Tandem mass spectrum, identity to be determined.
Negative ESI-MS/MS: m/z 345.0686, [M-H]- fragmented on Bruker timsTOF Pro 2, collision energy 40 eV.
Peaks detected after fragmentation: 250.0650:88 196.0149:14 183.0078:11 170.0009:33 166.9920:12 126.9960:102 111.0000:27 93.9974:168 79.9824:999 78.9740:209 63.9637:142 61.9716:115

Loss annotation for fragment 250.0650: CH5NO2S. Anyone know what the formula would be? C14H19ClN2O4S. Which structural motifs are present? amide; methoxy; sulfonamide; benzene ring; piperidine; aryl chloride. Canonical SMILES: C(=O)(c1cc(Cl)ccc1OC)N1CCCC(CS(N)(=O)=O)C1.
